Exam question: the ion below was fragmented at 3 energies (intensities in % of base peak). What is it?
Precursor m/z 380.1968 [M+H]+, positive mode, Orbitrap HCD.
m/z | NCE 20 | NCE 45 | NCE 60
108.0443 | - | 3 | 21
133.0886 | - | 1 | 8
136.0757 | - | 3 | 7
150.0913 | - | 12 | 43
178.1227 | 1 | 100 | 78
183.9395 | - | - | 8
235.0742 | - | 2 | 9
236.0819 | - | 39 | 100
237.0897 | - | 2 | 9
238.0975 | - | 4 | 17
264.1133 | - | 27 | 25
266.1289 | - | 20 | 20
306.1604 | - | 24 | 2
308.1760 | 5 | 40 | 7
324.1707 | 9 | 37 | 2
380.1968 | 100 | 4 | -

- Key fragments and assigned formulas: 324.1707 C19H22N3O2+; 308.1760 C19H22N3O+; 306.1604 C19H20N3O+; 266.1289 C16H16N3O+; 264.1133 C16H14N3O+; 238.0975 C14H12N3O+; 178.1227 C11H16NO+; 150.0913 C9H12NO+
- Formula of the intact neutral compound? C22H25N3O3
- Write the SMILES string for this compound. c1cccc2nc(C(=O)OCC)nc(N(CCC)c3ccc(OCC)cc3)c12
